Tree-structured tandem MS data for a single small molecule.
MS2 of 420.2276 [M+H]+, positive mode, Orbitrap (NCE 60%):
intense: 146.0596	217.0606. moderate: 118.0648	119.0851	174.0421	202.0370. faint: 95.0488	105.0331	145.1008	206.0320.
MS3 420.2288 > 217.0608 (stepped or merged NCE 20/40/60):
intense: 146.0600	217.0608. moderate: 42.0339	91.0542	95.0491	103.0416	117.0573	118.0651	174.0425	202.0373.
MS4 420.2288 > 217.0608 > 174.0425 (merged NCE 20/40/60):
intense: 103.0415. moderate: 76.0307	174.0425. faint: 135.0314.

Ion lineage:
C25H30N3O3+ -(C14H21N)-> C11H9N2O3+ -(C2H3O)-> C9H6N2O2+
1. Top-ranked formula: C25H29N3O3
2. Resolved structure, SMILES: C1CC(Cc2ccc(C)c(C)c2)CCN1C(=O)c1ccc(C2(C)NC(=O)NC2=O)cc1
